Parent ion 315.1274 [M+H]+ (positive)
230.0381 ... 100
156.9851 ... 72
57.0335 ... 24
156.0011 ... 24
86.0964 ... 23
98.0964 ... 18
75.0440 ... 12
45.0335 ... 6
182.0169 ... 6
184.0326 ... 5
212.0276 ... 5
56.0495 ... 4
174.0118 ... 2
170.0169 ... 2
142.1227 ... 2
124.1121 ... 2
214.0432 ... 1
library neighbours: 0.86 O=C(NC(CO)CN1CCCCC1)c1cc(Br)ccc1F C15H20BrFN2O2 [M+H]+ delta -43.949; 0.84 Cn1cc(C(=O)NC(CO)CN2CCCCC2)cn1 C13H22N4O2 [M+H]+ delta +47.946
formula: C15H20ClFN2O2
precursor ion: C15H21ClFN2O2+
fragments: 230.0381 C10H10ClFNO2+, 182.0169 C9H6ClFN+, 156.9851 C7H3ClFO+, 156.0011 C7H4ClFN+, 98.0964 C6H12N+, 86.0964 C5H12N+, 57.0335 C3H5O+, 45.0335 C2H5O+
smiles: O=C(NC(CO)CN1CCCCC1)c1cc(F)cc(Cl)c1
instrument: Orbitrap ID-X
collision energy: 45% (normalized)
